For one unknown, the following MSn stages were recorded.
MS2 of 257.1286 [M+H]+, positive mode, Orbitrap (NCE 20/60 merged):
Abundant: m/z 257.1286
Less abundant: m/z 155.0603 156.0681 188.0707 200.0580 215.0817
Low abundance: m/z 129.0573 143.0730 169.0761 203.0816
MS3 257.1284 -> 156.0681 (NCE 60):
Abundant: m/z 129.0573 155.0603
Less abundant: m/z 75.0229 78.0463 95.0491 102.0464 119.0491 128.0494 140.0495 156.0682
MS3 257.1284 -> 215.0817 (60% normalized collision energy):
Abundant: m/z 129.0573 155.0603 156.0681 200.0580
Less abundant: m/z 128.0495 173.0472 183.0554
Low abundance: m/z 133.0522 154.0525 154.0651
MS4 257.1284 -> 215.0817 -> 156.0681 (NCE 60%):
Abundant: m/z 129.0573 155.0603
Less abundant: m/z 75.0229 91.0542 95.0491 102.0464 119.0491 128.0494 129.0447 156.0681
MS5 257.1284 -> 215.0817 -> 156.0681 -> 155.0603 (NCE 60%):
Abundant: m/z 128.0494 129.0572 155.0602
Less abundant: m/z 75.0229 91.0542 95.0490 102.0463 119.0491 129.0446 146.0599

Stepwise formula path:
C15H17N2O2+ -(C5H9O2)-> C10H8N2+
C15H17N2O2+ -(C3H6)-> C12H11N2O2+ -(C2H3O2)-> C10H8N2+ -(H)-> C10H7N2+
{"formula": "C15H16N2O2", "smiles": "COC(=O)c1ccc2nccc(N3CCCC3)c2c1"}
